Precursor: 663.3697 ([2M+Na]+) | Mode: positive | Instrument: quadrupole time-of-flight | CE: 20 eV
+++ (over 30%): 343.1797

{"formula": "C18H25FN2O2"}
